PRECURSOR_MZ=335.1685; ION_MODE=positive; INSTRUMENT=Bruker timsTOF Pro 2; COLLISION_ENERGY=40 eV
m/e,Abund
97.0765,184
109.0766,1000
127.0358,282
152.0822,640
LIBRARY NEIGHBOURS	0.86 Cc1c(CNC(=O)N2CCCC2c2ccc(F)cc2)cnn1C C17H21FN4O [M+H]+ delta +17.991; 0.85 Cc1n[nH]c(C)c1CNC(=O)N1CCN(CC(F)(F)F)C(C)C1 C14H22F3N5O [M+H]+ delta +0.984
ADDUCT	[M+H]+
NEUTRAL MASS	334.1605
FORMULA	C17H20F2N4O
FRAGMENTS	152.0822 C7H10N3O+, 127.0358 C7H5F2+, 109.0766 C6H9N2+, 97.0765 C5H9N2+
SMILES	Cc1c(CNC(=O)N(Cc2ccc(F)cc2F)C2CC2)cnn1C
NAME	1-cyclopropyl-1-[(2,4-difluorophenyl)methyl]-3-[(1,5-dimethyl-1H-pyrazol-4-yl)methyl]urea
